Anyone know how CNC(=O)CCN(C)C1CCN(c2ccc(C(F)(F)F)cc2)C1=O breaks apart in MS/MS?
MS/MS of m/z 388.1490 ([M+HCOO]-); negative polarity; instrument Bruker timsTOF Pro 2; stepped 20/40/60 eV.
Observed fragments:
tall [above 30% of base peak]: 342.1429 [C16H19F3N3O2-]
medium [5-30%]: 285.1225 [C14H16F3N2O-], 160.0381 [C7H5F3N-]
short [below 5%]: 229.0977 [C13H13N2O2-]
Collision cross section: 189.6
